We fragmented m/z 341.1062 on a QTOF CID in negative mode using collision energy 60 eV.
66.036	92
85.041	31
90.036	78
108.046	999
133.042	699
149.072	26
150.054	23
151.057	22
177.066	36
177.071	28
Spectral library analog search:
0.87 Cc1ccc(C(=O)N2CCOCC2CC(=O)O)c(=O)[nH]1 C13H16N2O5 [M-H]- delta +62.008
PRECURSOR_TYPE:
[M-H]-
Formula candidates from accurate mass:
C11H21Cl2FN6O (-0.9 ppm), C17H15FN4O3 (+1.9 ppm), C16H20ClFN2O3 (-3.4 ppm), C9H19F5N4O2S (-4.1 ppm), C12H24ClFN4S2 (+5.8 ppm); 77 CHNOPSFCl formulas within 10 ppm
What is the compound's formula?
C17H15FN4O3
Deduced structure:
Cc1ccc(C(=O)NC(C)c2nc(-c3cccc(F)c3)no2)c(=O)[nH]1
Chemical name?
N-{1-[3-(3-fluorophenyl)-1,2,4-oxadiazol-5-yl]ethyl}-6-methyl-2-oxo-1,2-dihydropyridine-3-carboxamide
